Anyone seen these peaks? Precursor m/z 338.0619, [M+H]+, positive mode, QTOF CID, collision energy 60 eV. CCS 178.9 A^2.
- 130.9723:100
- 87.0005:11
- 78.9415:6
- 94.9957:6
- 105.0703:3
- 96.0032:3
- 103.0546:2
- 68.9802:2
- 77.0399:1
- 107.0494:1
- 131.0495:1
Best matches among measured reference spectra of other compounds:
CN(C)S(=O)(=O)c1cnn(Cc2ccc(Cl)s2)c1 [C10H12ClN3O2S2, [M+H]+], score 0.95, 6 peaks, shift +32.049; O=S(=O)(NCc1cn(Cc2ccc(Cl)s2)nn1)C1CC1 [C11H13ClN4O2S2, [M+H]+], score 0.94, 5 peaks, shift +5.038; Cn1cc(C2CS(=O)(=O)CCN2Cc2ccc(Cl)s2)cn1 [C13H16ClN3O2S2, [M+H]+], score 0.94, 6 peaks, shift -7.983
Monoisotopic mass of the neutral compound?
337.0539
Possible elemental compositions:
C11H13F2N3O5S (+0.7 ppm), C16H16ClNO3S (+2.0 ppm), C7H15ClF2N5O4P (+8.3 ppm); 100 CHNOPSFCl formulas within 10 ppm
What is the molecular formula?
C16H16ClNO3S
Which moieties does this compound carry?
carboxylic acid; amide; benzene ring; thiophene; aryl chloride
Putative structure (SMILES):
CN(Cc1ccc(Cl)s1)C(=O)CCc1ccc(C(=O)O)cc1
